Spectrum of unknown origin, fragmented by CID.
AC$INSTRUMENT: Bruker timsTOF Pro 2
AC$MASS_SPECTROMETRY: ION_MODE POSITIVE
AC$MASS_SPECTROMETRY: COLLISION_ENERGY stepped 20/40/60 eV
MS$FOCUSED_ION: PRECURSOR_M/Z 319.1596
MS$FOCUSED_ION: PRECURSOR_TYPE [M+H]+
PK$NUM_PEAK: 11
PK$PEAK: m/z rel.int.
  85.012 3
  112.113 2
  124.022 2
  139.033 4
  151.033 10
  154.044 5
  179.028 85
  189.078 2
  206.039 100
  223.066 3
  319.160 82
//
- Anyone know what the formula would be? C16H22N4OS
- Structural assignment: O=C(c1cnn(-c2nc(CC)cs2)c1)N1C(C)CCCC1C
- Can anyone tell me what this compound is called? (2R,6S)-1-[1-(4-ethyl-1,3-thiazol-2-yl)-1H-pyrazole-4-carbonyl]-2,6-dimethylpiperidine
